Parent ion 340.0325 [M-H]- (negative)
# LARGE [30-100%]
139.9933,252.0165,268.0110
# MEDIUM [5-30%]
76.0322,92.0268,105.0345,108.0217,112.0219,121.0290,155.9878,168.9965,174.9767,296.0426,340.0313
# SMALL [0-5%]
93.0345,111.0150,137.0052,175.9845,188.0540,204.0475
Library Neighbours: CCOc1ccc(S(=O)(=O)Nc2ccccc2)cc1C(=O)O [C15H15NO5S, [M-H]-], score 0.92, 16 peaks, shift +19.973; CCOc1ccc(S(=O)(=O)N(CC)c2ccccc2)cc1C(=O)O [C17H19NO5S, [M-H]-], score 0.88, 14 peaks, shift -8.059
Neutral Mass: 341.0392
Candidate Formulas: C7H12F5N5OS2 (-1.7 ppm), C14H15NO5S2 (+1.8 ppm), C15H17ClNO2PS (-2.5 ppm); 109 CHNOPSFCl formulas within 10 ppm
Formula: C14H15NO5S2
Precursor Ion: C14H14NO5S2-
Fragments: 268.0110 C11H10NO3S2-, 252.0165 C11H10NO2S2-, 139.9933 C6H4O2S-
Smiles: CCOc1ccc(S(=O)(=O)Nc2cscc2C)cc1C(=O)O
Instrument: Bruker timsTOF Pro 2
Collision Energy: 20/40/60 eV combined
Ccs: 176.2
